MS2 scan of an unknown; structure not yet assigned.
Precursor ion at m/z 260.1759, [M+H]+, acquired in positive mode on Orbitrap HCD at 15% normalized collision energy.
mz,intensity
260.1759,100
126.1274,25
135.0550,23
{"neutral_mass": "259.1685", "precursor_ion": "C15H22N3O+", "fragments": "135.0550 C7H7N2O+; 126.1274 C8H16N+", "formula": "C15H21N3O", "rdbe": "7", "groups": "urea; pyridine; pyrrolidine", "smiles": "Cc1ccncc1NC(=O)N1CCC2(CCCC2)C1"}
